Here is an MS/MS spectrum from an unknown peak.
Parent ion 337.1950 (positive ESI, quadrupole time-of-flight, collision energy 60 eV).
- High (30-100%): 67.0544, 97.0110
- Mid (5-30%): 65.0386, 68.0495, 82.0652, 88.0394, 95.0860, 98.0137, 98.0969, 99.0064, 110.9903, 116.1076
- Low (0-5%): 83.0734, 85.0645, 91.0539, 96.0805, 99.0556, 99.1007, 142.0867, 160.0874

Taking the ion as [M+H]+, the neutral mass is 337.1950 - 1.0073 = 336.1877 Da.
Mass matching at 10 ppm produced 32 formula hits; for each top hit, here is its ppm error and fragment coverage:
C15H29FN2O3S -1.7 ppm, 88%
C18H28N2O2S +1.7 ppm, 93%
C13H29ClN6S +4.3 ppm, 83%
C11H25FN8OS +6.3 ppm, 89%
The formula C18H28N2O2S best accounts for the observed fragments, at +1.7 ppm and RDBE 6.
Going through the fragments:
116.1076 C6H14NO+, loss of C12H15NOS
98.0969 C6H12N+, loss of C12H17NO2S
97.0110 C5H5S+, loss of C13H24N2O2
95.0860 C7H11+, loss of C11H18N2O2S
82.0652 C5H8N+, loss of C13H21NO2S
67.0544 C5H7+, loss of C13H22N2O2S
65.0386 C5H5+, loss of C13H24N2O2S
Pieces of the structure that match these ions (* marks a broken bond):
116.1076 *N(C)CC1CC(O)C1
98.0969 *C1CC(CN(*)C)C1
95.0860 *CC1(*)CCCCC1
67.0544 *CC1CC(*)C1
Taken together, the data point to CN(CC1CC(O)C1)C(=O)NCC1(c2cccs2)CCCCC1 (C18H28N2O2S).
